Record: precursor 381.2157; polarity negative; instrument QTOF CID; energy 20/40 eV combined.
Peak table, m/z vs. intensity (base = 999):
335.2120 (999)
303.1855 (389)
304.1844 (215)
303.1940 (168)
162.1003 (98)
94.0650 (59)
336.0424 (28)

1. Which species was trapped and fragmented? [M+HCOO]-
2. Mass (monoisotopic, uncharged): 336.2161
3. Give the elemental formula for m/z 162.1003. C6H14N2O3-
4. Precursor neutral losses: CH2O2 (formic acid from the adduct) to 335.2120
5. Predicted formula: C17H28N4O3
6. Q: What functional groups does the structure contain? alcohol; methoxy; urea; piperidine; pyrazole
7. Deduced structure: COC1(CO)CCCN(C(=O)NCc2c(C3CCC3)cnn2C)C1
8. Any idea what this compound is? N-[(4-cyclobutyl-1-methyl-1H-pyrazol-5-yl)methyl]-3-(hydroxymethyl)-3-methoxypiperidine-1-carboxamide
